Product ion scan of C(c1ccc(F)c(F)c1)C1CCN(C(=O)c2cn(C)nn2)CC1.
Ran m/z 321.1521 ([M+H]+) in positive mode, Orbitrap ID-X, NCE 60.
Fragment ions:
84.0441 100 C4H6NO+
127.0352 30 C7H5F2+
42.0337 28 C2H4N+
56.0493 21 C3H6N+
70.0649 13 C4H8N+
82.0649 13 C5H8N+
68.0492 10 C4H6N+
82.0285 4 C4H4NO+
165.0509 3 C10H7F2+
153.0508 3 C9H7F2+
83.0601 2
44.0494 2 C2H6N+
